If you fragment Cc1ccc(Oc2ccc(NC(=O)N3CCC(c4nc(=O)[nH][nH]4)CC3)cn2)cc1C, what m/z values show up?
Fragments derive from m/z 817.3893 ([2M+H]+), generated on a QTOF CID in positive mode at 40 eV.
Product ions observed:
169.1091 (12.3) = C7H13N4O+,
215.1186 (3.3) = C13H15N2O+,
241.0982 (22.4) = C14H13N2O2+,
409.1990 (100.0) = C21H25N6O3+
